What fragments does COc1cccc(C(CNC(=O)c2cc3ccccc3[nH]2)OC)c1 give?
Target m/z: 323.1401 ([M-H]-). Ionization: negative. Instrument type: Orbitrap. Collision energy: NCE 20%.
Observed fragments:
323.1392|100 = C19H19N2O3-
159.0555|30 = C9H7N2O-
291.1129|29 = C18H15N2O2-
